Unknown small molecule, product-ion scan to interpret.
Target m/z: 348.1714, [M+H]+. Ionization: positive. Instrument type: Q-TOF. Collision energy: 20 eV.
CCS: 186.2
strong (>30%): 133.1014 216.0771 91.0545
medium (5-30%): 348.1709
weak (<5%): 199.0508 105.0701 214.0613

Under [M+H]+, neutral M equals 348.1714 - 1.0073 = 347.1641 Da.
formula_candidates=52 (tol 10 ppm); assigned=C21H21N3O2; error=+2.2 ppm; rdbe=13
Here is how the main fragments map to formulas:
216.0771 C11H10N3O2+, loss of C10H12
199.0508 C11H7N2O2+, loss of C10H15N
133.1014 C10H13+, loss of C11H9N3O2
105.0701 C8H9+, loss of C13H13N3O2
91.0545 C7H7+, loss of C14H15N3O2; benzyl/tropylium
Each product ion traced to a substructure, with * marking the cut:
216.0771 *NCc1nc2c(oc3ccccc32)c(=O)[nH]1
199.0508 *Cc1nc2c(oc3ccccc32)c(=O)[nH]1
133.1014 *C(c1ccccc1)C(C)C
91.0545 *C(*)c1ccccc1
Confirmed: CC(C)C(NCc1nc2c(oc3ccccc32)c(=O)[nH]1)c1ccccc1 (C21H21N3O2).
